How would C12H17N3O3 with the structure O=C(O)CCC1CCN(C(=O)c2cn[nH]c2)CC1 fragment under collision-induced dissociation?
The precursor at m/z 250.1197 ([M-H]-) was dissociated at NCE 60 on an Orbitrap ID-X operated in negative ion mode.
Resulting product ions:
>30%	65.998 67.030 [C3H3N2-] 156.102 [C8H14NO2-]
